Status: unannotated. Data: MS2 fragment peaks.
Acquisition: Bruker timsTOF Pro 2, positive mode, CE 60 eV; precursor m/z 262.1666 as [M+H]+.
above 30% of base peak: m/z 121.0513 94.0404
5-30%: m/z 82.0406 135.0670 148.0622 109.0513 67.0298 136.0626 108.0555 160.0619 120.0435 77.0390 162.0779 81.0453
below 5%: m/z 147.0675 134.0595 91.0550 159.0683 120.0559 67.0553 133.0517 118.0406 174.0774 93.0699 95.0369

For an [M+H]+ ion, the uncharged species has mass 262.1666 - 1.0073 = 261.1593 Da.
Only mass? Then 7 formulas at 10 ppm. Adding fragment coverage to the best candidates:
C13H19N5O +1.4 ppm, 100%
C11H24N3O2P -4.9 ppm, 71%
C12H23NO5 +6.5 ppm, 58%
Fragment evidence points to C13H19N5O; deviation +1.4 ppm, 7 rings plus double bonds.
Fragment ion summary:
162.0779 C7H8N5+, loss of C6H12O
160.0619 C7H6N5+, loss of C6H14O
148.0622 C6H6N5+, loss of C7H14O
147.0675 C7H7N4+, loss of C6H13NO
136.0626 C5H6N5+, loss of C8H14O
121.0513 C5H5N4+, loss of C8H15NO
77.0390 C6H5+, loss of C7H15N5O
Top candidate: 4-(methoxymethyl)-1-{[1,2,4]triazolo[4,3-a]pyrazin-8-yl}azepane, C13H19N5O, SMILES COCC1CCCN(c2nccn3cnnc23)CC1
